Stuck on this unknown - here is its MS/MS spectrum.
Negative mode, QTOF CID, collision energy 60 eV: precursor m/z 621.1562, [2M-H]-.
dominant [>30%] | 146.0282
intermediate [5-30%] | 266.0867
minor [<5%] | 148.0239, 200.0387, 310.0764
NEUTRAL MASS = 311.0827
PRECURSOR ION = C28H33N2O10S2-
FRAGMENTS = 266.0867 C13H16NO3S-, 146.0282 C5H8NO2S-
FORMULA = C14H17NO5S
RDBE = 7
GROUPS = carboxylic acid; methoxy; sulfonamide; benzene ring
SMILES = COCc1cc(C(=O)O)cc(S(=O)(=O)NC2C=CCC2)c1
